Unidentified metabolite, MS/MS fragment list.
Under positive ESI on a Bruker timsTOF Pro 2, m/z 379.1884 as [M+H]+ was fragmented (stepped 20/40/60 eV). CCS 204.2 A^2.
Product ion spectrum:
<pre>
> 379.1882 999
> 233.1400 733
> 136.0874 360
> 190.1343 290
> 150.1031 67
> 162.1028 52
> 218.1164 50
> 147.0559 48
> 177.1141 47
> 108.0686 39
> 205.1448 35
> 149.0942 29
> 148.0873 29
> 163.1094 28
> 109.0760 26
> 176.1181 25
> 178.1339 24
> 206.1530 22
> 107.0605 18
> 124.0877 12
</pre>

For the [M+H]+ case the neutral comes to 379.1884 - 1.0073 = 378.1811 Da.
The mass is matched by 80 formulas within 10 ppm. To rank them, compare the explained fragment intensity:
C15H25F3N6S -0.6 ppm, 100%
C17H23FN6O3 -1.2 ppm, 100%
C20H22N6O2 +1.8 ppm, 100%
C15H23ClN10 +4.1 ppm, 100%
While C20H22N6O2 and C15H23ClN10 explain an equal share of the peaks, the assignment goes to C20H22N6O2 (+1.8 ppm, RDBE 13).
Fragment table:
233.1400 C12H17N4O+, loss of C8H6N2O
205.1448 C11H17N4+, loss of C9H6N2O2
190.1343 C11H16N3+, loss of C9H7N3O2
177.1141 C9H13N4+, loss of C11H10N2O2
162.1028 C9H12N3+, loss of C11H11N3O2
150.1031 C8H12N3+, loss of C12H11N3O2
147.0559 C8H7N2O+, loss of C12H16N4O
136.0874 C7H10N3+, loss of C13H13N3O2
108.0686 C6H8N2+, loss of C14H15N4O2
Fragment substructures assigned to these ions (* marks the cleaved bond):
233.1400 *C(=O)NC1CCN(c2cc(CC)ncn2)CC1
205.1448 *NC1CCN(c2cc(CC)ncn2)CC1
190.1343 *C1CCN(c2cc(CC)ncn2)CC1
177.1141 *NC1CCN(c2cc(*)ncn2)CC1
The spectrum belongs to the C20H22N6O2 compound C1CC(NC(=O)c2cc(-c3cccnc3)on2)CCN1c1cc(CC)ncn1.
